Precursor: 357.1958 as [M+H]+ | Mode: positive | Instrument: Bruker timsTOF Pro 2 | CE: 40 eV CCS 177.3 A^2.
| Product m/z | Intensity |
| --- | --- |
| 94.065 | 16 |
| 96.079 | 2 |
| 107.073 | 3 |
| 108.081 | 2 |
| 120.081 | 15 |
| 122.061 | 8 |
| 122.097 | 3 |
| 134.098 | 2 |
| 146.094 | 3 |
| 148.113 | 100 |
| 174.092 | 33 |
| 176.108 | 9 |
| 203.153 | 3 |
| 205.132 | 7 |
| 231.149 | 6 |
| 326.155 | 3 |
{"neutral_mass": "356.1882", "candidate_formulas": "C16H28N4O3S (+0.9 ppm), C24H24N2O (-1.0 ppm), C9H22F6N8 (+3.8 ppm), C12H27F2N6O2P (-4.5 ppm), C11H26ClFN8O2 (+9.5 ppm); 47 CHNOPSFCl formulas within 10 ppm", "formula": "C16H28N4O3S", "groups": "amide; tertiary amine; sulfonamide; piperidine", "smiles": "c1(C2CCCCN2CCCNS(C)(=O)=O)ccc(C(=O)NC)n1C"}
